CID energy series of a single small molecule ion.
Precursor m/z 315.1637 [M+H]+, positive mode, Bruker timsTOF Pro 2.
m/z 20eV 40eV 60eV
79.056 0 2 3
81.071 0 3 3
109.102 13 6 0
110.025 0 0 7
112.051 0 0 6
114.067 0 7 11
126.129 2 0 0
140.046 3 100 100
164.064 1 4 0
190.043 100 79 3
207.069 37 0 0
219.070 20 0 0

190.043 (C6H6F2N3O2+) rules the low-energy spectrum, and 140.046 (C5H6N3O2+) rules the high-energy one.
FRAGMENTS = 219.070 C7H9F2N4O2+; 207.069 C6H9F2N4O2+; 190.043 C6H6F2N3O2+; 140.046 C5H6N3O2+; 114.067 C4H8N3O+; 109.102 C8H13+
FORMULA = C14H20F2N4O2
SMILES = Cn1nc(NC(=O)NCC2(C3CC3)CCC2)cc1OC(F)F
